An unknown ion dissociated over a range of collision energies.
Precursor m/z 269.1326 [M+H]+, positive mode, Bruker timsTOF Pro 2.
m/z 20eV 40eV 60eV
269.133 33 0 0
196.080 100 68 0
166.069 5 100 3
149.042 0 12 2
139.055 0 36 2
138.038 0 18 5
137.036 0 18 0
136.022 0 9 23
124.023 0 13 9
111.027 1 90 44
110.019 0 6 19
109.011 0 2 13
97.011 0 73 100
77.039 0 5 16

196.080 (C10H14NOS+) dominates at low energy and 97.011 (C5H5S+) at high energy.
Note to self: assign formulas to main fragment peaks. 196.080 C10H14NOS+, 166.069 C9H12NS+, 149.042 C9H9S+, 138.038 C7H8NS+, 136.022 C7H6NS+, 124.023 C6H6NS+, 111.027 C6H7S+, 110.019 C6H6S+. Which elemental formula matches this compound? C13H20N2O2S. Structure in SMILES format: C(=O)(CCN1CC(C)OC(c2ccsc2)C1)NC.
